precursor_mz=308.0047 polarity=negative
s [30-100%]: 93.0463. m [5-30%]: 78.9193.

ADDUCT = [M-H]-
FORMULA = C12H12BrN3O2
DIAGNOSTIC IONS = 78.9193 = bromide
SMILES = Cc1cc(Br)oc1C(=O)NCCc1ccnnc1
INSTRUMENT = Bruker timsTOF Pro 2
COLLISION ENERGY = 40 eV
CCS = 163.6
